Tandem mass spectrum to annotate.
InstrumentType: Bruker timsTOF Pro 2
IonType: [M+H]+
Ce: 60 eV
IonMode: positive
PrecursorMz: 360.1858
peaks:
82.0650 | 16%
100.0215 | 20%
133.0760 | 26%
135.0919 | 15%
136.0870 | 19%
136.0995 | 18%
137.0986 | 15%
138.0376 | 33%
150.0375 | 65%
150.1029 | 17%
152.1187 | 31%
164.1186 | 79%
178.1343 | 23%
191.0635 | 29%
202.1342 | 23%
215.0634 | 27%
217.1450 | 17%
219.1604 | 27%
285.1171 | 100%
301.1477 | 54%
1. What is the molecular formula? C18H25N5OS
2. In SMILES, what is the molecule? CC(=O)NC1(c2nc(C)cs2)CCN(c2cc(C)nc(C(C)C)n2)C1
3. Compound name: N-[3-(4-methyl-1,3-thiazol-2-yl)-1-[6-methyl-2-(propan-2-yl)pyrimidin-4-yl]pyrrolidin-3-yl]acetamide
